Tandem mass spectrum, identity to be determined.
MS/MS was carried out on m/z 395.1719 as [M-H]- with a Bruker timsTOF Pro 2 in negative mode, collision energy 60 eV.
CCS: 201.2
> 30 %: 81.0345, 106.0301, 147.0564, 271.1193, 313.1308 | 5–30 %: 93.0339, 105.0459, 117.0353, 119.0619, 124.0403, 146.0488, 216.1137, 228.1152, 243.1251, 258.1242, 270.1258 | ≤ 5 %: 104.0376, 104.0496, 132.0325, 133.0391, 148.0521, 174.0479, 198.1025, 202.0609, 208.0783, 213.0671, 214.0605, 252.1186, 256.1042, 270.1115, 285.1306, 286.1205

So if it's [M-H]-, the molecule itself is 395.1719 + 1.0073 = 396.1792 Da.
Candidate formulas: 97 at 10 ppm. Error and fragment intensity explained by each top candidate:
C15H25N8O3P +1.1 ppm, 100%
C21H24N4O4 -1.5 ppm, 100%
C14H21FN10O3 +2.4 ppm, 100%
C14H24N10O2S -3.2 ppm, 99%
Tie-break: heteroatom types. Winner C21H24N4O4 (-1.5 ppm, RDBE 12); runner-up C15H25N8O3P needs more element kinds.
Annotated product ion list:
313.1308 C16H17N4O3-, loss of C5H6O
271.1193 C14H15N4O2-, loss of C7H8O2
270.1258 C15H16N3O2-, loss of C6H7NO2
228.1152 C13H14N3O-, loss of C8H9NO3
216.1137 C12H14N3O-, loss of C9H9NO3
147.0564 C8H7N2O-, loss of C13H16N2O3
106.0301 C6H4NO-, loss of C15H19N3O3
105.0459 C6H5N2-, loss of C15H18N2O4
81.0345 C5H5O-, loss of C16H18N4O3
Substructures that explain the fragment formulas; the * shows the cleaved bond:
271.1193 *NCC1CCN(C(=O)c2cc(-c3ccc(*)o3)n[nH]2)CC1
270.1258 *CC1CCN(C(=O)c2cc(-c3ccc(C)o3)n[nH]2)CC1
147.0564 *c1cc(-c2ccc(C)o2)n[nH]1
These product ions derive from Cc1ccc(C(=O)NCC2CCN(C(=O)c3cc(-c4ccc(C)o4)n[nH]3)CC2)o1, molecular formula C21H24N4O4.
